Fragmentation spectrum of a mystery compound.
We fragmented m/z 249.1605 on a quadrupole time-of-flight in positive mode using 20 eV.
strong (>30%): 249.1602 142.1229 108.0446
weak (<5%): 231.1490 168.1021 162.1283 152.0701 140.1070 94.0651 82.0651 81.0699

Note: [M+H]+ assumed; M = 249.1605 - 1.0073 = 248.1532 Da.
7 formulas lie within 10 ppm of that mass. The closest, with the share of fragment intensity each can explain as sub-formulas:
C7H20N8S +0.2 ppm, 4%
C11H21FN2O3 -1.6 ppm, 25%
C14H20N2O2 +3.0 ppm, 100%
C9H21ClN6 +6.5 ppm, 71%
C7H17FN8O +9.2 ppm, 8%
A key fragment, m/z 231.1490, matches C14H19N2O+ derived from C14H20N2O2 and has no counterpart in C9H21ClN6.
C14H20N2O2 explains the most fragment signal, so it is taken as the formula (+3.0 ppm, 6 rings plus double bonds).
How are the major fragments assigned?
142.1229 C8H16NO+, loss of C6H5NO
108.0446 C6H6NO+, loss of C8H15NO
Substructure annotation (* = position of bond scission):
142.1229 *N1CCOC2(CCCC2)C1
108.0446 *C(=O)c1cc[nH]c1C
Our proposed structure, Cc1[nH]ccc1C(=O)N1CCOC2(CCCC2)C1, matches the formula C14H20N2O2.
